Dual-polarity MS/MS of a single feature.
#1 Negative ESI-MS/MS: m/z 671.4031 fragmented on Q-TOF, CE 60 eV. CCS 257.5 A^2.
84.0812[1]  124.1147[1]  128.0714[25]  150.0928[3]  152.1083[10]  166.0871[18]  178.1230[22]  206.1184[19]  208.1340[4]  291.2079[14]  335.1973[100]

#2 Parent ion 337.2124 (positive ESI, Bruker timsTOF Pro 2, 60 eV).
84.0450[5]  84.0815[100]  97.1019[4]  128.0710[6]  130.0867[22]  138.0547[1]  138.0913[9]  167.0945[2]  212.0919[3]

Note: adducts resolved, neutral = 336.2052 from 671.4031 as [2M-H]-; 336.2051 from 337.2124 as [M+H]+.
Q: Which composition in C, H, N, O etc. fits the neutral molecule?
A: C18H28N2O4
Q: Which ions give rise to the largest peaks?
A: from the [2M-H]- precursor, 335.1973 C18H27N2O4-; 206.1184 C12H16NO2-; 178.1230 C11H16NO-; 166.0871 C9H12NO2-; 128.0714 C6H10NO2-
Q: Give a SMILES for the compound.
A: O=C(O)C1CCCCN1C(=O)C1CC(=O)N(C2CCCCCC2)C1
Q: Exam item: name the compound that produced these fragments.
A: 1-(1-cycloheptyl-5-oxopyrrolidine-3-carbonyl)piperidine-2-carboxylic acid
